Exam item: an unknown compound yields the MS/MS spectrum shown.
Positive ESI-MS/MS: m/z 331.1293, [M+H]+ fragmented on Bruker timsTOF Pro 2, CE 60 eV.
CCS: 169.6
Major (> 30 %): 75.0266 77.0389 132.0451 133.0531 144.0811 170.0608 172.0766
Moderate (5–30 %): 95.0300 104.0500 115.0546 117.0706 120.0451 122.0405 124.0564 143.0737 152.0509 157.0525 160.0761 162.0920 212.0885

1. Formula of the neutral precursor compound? C15H20F2N2O2S
2. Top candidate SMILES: CSC(C)C(=O)NC1CCN(c2ccccc2OC(F)F)C1
